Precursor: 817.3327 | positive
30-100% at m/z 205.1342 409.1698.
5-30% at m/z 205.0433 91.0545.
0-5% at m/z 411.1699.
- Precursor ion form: [2M+H]+
- Candidate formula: C22H24N4O2S
- Ring/double-bond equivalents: 13
- 2D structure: CCc1ccc2nc(NC(=O)NCC3CC(=O)N(Cc4ccccc4)C3)sc2c1
- Instrument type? Bruker timsTOF Pro 2
- Energy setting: stepped 20/40/60 eV
- CCS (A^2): 284.6
